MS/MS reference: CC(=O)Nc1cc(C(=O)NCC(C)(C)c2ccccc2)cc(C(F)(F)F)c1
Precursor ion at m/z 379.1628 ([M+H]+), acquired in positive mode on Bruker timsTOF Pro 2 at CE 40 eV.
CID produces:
91.055	66
105.071	6
160.037	6
162.053	4
188.033	3
202.048	11
205.059	3
230.043	100
247.069	3
Collision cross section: 189.0
